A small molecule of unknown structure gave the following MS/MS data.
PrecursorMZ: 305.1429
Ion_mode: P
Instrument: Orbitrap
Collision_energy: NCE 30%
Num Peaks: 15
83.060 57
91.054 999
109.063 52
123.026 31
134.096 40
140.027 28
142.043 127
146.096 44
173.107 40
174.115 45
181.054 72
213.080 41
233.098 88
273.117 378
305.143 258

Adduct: [M+H]+
Precursor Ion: C15H21N4OS+
Fragments: 273.117 C14H17N4S+, 181.054 C7H9N4S+, 142.043 C5H8N3S+, 91.054 C7H7+, 83.060 C4H7N2+
Diagnostic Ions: 91.054 = benzyl/tropylium
Formula: C15H20N4OS
Smiles: N1(Cc2ccccc2)CCN(c2nc(COC)ns2)CC1
